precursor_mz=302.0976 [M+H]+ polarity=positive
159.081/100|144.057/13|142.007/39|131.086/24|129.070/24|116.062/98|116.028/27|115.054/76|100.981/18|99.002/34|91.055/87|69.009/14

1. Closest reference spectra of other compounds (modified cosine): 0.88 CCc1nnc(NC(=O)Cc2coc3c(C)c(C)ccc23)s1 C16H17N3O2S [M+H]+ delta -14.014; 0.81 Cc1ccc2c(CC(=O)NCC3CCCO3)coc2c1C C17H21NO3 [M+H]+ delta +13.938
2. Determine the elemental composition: C15H15N3O2S
3. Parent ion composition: C15H16N3O2S+
4. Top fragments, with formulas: 159.081 C11H11O+; 142.007 C4H4N3OS+; 131.086 C10H11+; 129.070 C10H9+; 116.062 C9H8+; 116.028 C3H6N3S+; 115.054 C9H7+; 99.002 C3H3N2S+
5. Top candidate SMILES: c1c(C)cc2occ(CC(=O)Nc3nnc(C)s3)c2c1C
6. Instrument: Bruker timsTOF Pro 2
7. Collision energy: 60 eV
8. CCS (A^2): 168.9
